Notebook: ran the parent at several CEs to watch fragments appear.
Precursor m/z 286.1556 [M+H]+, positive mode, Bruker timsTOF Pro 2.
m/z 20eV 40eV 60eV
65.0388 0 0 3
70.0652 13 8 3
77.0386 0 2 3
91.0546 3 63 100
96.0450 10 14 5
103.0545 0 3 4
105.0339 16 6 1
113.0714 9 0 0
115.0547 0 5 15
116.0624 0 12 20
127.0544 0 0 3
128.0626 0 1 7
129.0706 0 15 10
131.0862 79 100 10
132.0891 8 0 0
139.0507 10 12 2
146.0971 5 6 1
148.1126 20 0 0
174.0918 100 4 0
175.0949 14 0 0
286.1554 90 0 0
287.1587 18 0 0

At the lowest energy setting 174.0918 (C11H12NO+) is the base peak; at the highest, 91.0546 (C7H7+) is.
Assign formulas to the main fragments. 174.0918 C11H12NO+; 148.1126 C10H14N+; 139.0507 C6H7N2O2+; 131.0862 C10H11+; 129.0706 C10H9+; 116.0624 C9H8+; 115.0547 C9H7+; 96.0450 C5H6NO+. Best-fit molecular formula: C16H19N3O2. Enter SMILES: C1(c2ccccc2)CCCN1C(=O)NCc1cc(C)no1.
